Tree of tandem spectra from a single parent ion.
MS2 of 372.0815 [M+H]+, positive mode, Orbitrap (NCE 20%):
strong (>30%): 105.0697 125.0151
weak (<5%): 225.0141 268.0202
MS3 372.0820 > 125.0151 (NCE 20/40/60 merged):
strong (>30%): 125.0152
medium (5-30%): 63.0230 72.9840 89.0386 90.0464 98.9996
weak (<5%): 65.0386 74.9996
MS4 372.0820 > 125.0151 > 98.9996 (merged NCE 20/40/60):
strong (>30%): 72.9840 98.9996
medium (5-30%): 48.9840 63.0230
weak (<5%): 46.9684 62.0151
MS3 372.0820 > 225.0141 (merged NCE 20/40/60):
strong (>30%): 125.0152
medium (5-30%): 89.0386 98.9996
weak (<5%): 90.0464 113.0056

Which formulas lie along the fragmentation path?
C20H19ClNO2S+ -(C13H13NO2S)-> C7H6Cl+ -(C2H2)-> C5H4Cl+
C20H19ClNO2S+ -(C9H9NO)-> C11H10ClOS+
Formula	C20H18ClNO2S
Smiles	CC(NC(=O)c1sccc1OCc1ccc(Cl)cc1)c1ccccc1
